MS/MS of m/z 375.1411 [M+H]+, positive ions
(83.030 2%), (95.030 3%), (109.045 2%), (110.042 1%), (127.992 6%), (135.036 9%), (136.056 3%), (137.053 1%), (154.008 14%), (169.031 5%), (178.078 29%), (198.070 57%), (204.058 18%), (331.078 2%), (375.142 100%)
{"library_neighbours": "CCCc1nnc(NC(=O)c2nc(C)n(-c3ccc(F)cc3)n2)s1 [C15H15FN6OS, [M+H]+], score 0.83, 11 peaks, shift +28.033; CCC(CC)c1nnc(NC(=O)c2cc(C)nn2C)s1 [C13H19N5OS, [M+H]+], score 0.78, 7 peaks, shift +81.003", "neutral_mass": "374.1325", "formula": "C17H19FN6OS", "rdbe": "11", "smiles": "CCC(CC)c1nnc(NC(=O)c2nc(C)n(-c3ccc(F)cc3)n2)s1", "name": "1-(4-fluorophenyl)-5-methyl-N-[5-(pentan-3-yl)-1,3,4-thiadiazol-2-yl]-1H-1,2,4-triazole-3-carboxamide", "instrument": "Bruker timsTOF Pro 2", "collision_energy": "stepped 20/40/60 eV", "ccs": "194.7"}
